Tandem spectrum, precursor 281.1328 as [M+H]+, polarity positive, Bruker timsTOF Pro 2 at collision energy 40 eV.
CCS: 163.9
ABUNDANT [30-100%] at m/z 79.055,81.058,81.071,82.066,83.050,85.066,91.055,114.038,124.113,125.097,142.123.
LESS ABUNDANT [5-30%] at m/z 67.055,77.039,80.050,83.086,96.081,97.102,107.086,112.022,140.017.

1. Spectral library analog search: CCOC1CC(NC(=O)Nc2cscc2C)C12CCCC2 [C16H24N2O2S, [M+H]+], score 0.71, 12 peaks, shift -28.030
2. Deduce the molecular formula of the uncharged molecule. C14H20N2O2S
3. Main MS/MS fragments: 125.097 C8H13O+; 114.038 C5H8NS+; 91.055 C7H7+; 85.066 C5H9O+; 83.050 C5H7O+; 82.066 C5H8N+; 81.058 C5H7N+; 79.055 C6H7+
4. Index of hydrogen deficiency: 6
5. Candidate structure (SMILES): Cc1cscc1NC(=O)NC1(C2CCCCO2)CC1
